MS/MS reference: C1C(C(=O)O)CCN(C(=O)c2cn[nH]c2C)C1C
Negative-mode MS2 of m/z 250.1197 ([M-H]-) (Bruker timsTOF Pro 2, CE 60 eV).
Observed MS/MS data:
above 30% of base peak at m/z 81.045 [C4H5N2-], 93.010 [C4HN2O-].
5-30% at m/z 142.088 [C7H12NO2-], 108.032 [C5H4N2O-], 65.997, 106.041 [C5H4N3-], 174.067 [C9H8N3O-], 147.090.
below 5% at m/z 120.046, 65.015 [C3HN2-], 161.070 [C9H9N2O-], 190.097 [C10H12N3O-].
